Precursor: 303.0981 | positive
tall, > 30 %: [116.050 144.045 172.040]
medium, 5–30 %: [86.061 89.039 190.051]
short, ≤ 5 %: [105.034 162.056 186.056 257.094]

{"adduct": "[M+H]+", "formula": "C15H14N2O5", "fragments": "186.056 C11H8NO2+; 172.040 C10H6NO2+; 144.045 C9H6NO+; 116.050 C8H6N+; 86.061 C4H8NO+", "smiles": "O=C(O)C1COCCN1C(=O)c1coc(-c2ccccc2)n1", "instrument": "Bruker timsTOF Pro 2", "collision_energy": "40 eV", "ccs": "167.5"}
